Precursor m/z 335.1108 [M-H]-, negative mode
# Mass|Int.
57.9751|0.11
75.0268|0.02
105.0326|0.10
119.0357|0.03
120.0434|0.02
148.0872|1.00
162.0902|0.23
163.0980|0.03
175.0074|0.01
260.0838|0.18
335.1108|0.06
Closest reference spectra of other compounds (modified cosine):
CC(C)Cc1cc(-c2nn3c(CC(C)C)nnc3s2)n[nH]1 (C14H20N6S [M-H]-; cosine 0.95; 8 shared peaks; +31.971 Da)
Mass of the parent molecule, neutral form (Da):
336.1191
Possible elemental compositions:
C15H23Cl2FN2O (+2.8 ppm), C14H20N6S2 (-3.0 ppm), C16H23F3S2 (-3.7 ppm); 34 CHNOPSFCl formulas within 5 ppm
Assigned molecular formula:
C14H20N6S2
Propose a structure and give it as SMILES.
CC(C)Cc1cc(-c2nn3c(CSC(C)C)nnc3s2)n[nH]1
Which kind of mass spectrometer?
Orbitrap ID-X
CE:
NCE 45
